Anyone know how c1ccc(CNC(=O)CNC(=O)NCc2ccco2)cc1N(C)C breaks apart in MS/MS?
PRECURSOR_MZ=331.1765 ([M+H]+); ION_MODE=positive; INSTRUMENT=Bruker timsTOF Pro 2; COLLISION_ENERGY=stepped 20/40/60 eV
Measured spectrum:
77.039 25 C6H5+
81.034 71 C5H5O+
91.055 86 C7H7+
93.070 34 C7H9+
94.067 26
118.066 38 C8H8N+
119.073 53 C8H9N+
133.088 30 C9H11N+
134.097 999 C9H12N+
151.124 67 C9H15N2+
181.063 23
208.145 441 C11H18N3O+
214.124 59
220.146 25
234.125 48 C12H16N3O2+
331.182 24
CCS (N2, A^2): 171.2
